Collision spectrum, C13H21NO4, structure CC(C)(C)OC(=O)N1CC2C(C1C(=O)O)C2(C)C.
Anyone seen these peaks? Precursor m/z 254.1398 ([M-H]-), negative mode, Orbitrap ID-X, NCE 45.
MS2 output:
pico 41.998 intens. 4, pico 57.034 intens. 45, pico 73.065 intens. 46, pico 92.050 intens. 4, pico 108.081 intens. 29, pico 154.086 intens. 100, pico 180.066 intens. 4, pico 254.139 intens. 4
